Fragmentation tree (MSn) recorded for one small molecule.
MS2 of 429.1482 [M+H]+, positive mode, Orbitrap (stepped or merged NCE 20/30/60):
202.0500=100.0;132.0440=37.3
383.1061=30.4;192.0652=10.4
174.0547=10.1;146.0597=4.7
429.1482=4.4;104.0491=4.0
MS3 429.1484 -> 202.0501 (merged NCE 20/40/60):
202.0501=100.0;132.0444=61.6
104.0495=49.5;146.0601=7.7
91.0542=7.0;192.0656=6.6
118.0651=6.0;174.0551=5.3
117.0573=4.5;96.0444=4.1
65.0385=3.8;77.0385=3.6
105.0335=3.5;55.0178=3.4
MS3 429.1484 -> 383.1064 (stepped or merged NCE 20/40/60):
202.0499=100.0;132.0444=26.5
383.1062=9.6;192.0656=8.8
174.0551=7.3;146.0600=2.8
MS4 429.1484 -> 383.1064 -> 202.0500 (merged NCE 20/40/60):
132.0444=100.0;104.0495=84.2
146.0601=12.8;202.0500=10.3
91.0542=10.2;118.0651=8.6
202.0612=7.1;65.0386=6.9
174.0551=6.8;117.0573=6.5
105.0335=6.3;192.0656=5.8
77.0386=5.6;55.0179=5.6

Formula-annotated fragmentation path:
C22H25N2O5S+ -(C11H17NO2S)-> C11H8NO3+
C22H25N2O5S+ -(C2H6O)-> C20H19N2O4S+ -(C9H11NOS)-> C11H8NO3+
Question: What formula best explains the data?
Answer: C22H24N2O5S
Question: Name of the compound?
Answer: ethyl 2-[[3-(2,5-dioxopyrrolidin-1-yl)benzoyl]amino]-4-(2-methylpropyl)thiophene-3-carboxylate
Question: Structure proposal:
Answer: CCOC(=O)c1c(CC(C)C)csc1NC(=O)c1cccc(N2C(=O)CCC2=O)c1
